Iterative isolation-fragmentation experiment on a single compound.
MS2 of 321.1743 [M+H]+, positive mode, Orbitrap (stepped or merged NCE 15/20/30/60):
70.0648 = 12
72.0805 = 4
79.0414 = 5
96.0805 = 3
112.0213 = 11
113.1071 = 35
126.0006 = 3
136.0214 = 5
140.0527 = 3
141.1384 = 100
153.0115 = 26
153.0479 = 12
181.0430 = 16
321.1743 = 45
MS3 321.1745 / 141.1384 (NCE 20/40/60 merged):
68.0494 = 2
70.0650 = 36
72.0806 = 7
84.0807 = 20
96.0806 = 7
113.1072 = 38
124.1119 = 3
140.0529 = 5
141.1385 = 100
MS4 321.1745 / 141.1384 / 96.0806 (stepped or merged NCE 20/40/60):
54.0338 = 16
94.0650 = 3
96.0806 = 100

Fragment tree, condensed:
C16H25N4OS+, minus C8H8N2OS gives C8H17N2+, minus C2H7N gives C6H10N+
{"formula": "C16H24N4OS", "smiles": "Cc1nsc(NC2CC2)c1C(=O)N1CCC(N2CCCC2)C1"}
